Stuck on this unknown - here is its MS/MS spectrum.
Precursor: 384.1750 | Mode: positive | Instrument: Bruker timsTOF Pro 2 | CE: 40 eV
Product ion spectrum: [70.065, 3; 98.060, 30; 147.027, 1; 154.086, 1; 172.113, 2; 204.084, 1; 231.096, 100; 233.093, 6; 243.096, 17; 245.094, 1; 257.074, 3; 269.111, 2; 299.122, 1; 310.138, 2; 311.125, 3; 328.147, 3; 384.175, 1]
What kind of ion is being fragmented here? [M+H]+. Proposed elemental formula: C21H25N3O2S. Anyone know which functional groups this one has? amide, benzene ring, pyrrolidine, thiazole. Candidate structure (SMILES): CCC(=O)N1CCC(C(=O)Nc2nc(-c3ccc4c(c3)CCCC4)cs2)C1.
